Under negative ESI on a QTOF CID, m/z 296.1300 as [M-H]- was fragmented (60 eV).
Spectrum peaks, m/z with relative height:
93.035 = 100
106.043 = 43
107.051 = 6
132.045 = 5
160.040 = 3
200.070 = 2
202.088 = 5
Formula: C18H19NO3
Name: 2-methyl-5-[(3S)-3-phenoxypyrrolidine-1-carbonyl]phenol
Smiles: c1cc(C(=O)N2CCC(Oc3ccccc3)C2)cc(O)c1C
